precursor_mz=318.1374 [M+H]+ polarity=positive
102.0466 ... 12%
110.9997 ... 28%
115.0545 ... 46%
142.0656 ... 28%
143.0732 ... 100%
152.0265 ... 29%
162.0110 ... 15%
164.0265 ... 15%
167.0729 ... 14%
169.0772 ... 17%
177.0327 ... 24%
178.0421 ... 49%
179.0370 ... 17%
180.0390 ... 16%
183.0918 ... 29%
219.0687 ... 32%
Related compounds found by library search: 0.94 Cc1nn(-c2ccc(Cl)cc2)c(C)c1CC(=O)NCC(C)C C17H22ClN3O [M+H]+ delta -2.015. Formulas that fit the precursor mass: C17H20ClN3O (+2.0 ppm), C7H21ClFN9S (-3.8 ppm), C15H16FN5O2 (+4.2 ppm), C12H26ClFNO3P (-6.8 ppm); 42 CHNOPSFCl formulas within 10 ppm. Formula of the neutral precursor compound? C17H20ClN3O. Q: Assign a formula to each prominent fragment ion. 219.0687 C12H12ClN2+; 183.0918 C12H11N2+; 110.9997 C6H4Cl+. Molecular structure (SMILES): N(CC(=C)C)C(=O)Cc1c(C)nn(-c2ccc(Cl)cc2)c1C. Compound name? 2-[1-(4-chlorophenyl)-3,5-dimethyl-1H-pyrazol-4-yl]-N-(2-methylprop-2-en-1-yl)acetamide. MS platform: Bruker timsTOF Pro 2. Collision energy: 60 eV. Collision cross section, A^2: 183.1.
